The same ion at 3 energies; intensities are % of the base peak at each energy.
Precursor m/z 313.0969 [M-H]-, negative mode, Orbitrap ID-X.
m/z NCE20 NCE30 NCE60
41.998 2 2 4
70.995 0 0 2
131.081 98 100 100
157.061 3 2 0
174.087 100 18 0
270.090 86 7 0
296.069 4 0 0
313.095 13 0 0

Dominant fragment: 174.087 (C6H12N3O3-) at low energy, 131.081 (C5H11N2O2-) at high energy.
fragments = 270.090 C11H16N3O3S-, 174.087 C6H12N3O3-, 131.081 C5H11N2O2-
formula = C12H18N4O4S
smiles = Cc1nc(CC(=O)NC(CCCNC(N)=O)C(=O)O)cs1
